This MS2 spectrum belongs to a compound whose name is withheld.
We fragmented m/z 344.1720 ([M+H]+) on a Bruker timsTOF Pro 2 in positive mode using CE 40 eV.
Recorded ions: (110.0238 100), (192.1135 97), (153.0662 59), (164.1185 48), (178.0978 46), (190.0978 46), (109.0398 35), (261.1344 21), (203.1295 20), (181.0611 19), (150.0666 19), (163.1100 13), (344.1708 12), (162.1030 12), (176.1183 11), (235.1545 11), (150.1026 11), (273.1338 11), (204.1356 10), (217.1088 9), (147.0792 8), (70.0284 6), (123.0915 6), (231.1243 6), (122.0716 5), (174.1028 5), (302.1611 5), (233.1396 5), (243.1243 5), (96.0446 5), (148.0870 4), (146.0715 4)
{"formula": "C17H21N5O3", "smiles": "Cc1cc(C(=O)N2CCOC(c3ccnc(N4CCCC4)n3)C2)no1"}
